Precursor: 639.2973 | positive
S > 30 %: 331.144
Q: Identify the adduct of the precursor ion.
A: [2M+Na]+
Q: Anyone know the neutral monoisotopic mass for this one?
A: 308.1536
Q: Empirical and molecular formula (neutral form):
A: C16H21FN2O3
Q: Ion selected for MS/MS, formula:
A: C32H42F2N4NaO6+
Q: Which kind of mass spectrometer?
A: Bruker timsTOF Pro 2
Q: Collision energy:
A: 40 eV
Q: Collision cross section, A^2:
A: 230.8
